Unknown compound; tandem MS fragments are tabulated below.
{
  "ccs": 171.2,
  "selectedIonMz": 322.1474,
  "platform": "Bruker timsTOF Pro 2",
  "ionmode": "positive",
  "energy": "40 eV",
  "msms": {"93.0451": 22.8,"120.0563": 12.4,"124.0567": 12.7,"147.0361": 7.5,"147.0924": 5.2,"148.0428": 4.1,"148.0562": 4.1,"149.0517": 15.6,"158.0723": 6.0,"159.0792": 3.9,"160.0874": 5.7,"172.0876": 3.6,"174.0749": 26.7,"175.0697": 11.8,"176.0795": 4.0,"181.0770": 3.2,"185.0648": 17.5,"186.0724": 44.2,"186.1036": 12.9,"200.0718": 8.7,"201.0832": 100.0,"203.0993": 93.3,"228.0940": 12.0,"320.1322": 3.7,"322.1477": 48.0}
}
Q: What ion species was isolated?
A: [M+H]+
Q: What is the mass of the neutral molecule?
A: 321.1390
Q: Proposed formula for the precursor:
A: C18H17FN5+
Q: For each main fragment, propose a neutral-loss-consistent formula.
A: 203.0993 C12H12FN2+; 201.0832 C12H10FN2+; 186.1036 C11H12N3+; 186.0724 C12H9FN+; 185.0648 C12H8FN+; 149.0517 C8H6FN2+; 124.0567 C7H7FN+; 120.0563 C6H6N3+
Q: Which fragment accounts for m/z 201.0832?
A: C12H10FN2+
Q: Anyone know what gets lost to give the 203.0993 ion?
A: C6H5N3
Q: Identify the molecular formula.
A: C18H16FN5
Q: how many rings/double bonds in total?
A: 13
Q: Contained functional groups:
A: aniline nitrogen, nitrile, benzene ring, pyridine, piperidine, aryl fluoride
Q: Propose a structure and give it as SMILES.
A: c1ccc2nnc(C3CCN(c4cccc(F)c4C#N)CC3)n2c1
Q: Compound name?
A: 2-fluoro-6-(4-{[1,2,4]triazolo[4,3-a]pyridin-3-yl}piperidin-1-yl)benzonitrile
